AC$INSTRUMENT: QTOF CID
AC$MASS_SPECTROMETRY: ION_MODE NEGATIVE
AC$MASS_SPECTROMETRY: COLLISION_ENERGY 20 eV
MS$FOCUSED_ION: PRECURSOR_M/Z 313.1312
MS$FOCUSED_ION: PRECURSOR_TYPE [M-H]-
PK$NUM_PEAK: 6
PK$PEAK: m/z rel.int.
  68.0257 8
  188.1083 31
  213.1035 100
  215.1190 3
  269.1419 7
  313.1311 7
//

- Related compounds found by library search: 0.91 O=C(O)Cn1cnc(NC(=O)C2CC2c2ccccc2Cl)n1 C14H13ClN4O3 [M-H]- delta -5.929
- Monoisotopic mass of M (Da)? 314.1379
- Candidate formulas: C10H24Cl2N6O (-1.2 ppm), C16H18N4O3 (+1.9 ppm), C13H25ClF2N2S (-3.3 ppm), C12H26O7S (-4.6 ppm); 41 CHNOPSFCl formulas within 10 ppm
- Candidate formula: C16H18N4O3
- Parent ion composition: C16H17N4O3-
- Exercise: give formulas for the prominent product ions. 269.1419 C15H17N4O-, 188.1083 C12H14NO-, 68.0257 C2H2N3-
- Which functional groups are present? carboxylic acid, amide, benzene ring
- Give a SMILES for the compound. C(C(=O)O)n1cnc(NC(=O)C2CC2c2ccc(C)c(C)c2)n1
